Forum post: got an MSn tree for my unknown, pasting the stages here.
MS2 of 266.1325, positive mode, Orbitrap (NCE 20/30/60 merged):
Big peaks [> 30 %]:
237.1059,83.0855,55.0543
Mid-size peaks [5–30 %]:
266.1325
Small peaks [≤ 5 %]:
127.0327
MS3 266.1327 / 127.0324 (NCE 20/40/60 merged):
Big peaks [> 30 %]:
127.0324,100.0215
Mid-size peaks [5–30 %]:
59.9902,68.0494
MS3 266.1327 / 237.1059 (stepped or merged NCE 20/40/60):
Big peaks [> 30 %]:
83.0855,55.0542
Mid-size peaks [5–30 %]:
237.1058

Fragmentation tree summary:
C13H20N3OS+, minus C8H13NO gives C5H7N2S+
C13H20N3OS+, minus CH3N gives C12H17N2OS+
{"adduct": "[M+H]+", "formula": "C13H19N3OS", "smiles": "C1CCCC1(C)C(=O)Nc1nc2c(s1)CNCC2"}
